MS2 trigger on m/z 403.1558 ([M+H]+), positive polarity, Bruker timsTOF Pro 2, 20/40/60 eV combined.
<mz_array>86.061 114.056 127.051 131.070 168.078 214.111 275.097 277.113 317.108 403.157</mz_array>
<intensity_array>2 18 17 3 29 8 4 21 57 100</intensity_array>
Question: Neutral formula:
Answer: C18H22N6O3S
Question: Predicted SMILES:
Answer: Cc1ccccc1-n1c(SCC(=O)N2CCNC2=O)nnc1N1CCOCC1
